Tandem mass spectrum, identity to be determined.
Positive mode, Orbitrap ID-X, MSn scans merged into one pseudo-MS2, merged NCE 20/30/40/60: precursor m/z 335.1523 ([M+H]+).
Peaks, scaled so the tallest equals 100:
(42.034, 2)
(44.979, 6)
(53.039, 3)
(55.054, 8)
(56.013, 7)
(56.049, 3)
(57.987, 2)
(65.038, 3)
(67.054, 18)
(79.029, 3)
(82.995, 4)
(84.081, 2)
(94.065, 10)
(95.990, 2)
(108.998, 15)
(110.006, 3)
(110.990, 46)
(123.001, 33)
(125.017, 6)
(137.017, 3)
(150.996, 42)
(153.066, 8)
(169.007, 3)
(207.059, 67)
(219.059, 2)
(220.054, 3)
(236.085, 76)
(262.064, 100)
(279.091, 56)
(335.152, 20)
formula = C16H22N4O2S
smiles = CC(C)(C)NC(=O)N1CCCC(c2nnc(-c3ccsc3)o2)C1
